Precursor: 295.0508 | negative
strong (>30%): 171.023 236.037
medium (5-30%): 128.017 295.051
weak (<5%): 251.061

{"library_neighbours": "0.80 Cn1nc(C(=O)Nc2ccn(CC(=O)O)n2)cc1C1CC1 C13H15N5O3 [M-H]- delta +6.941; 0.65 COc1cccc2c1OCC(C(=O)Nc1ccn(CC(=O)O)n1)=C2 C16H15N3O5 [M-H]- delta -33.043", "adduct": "[M-H]-", "candidate_formulas": "C11H12N4O4S (+0.5 ppm), C12H8N8S (-4.0 ppm), C13H13ClN2O4 (+5.7 ppm), C9H17ClF3O3P (+8.4 ppm); 59 CHNOPSFCl formulas within 10 ppm", "formula": "C11H12N4O4S", "precursor_ion": "C11H11N4O4S-", "name": "2-{3-[2-(methoxymethyl)-1,3-thiazole-4-amido]-1H-pyrazol-1-yl}acetic acid", "smiles": "COCc1nc(C(=O)Nc2ccn(CC(=O)O)n2)cs1", "instrument": "Bruker timsTOF Pro 2", "collision_energy": "20/40/60 eV combined", "ccs": "190.6"}
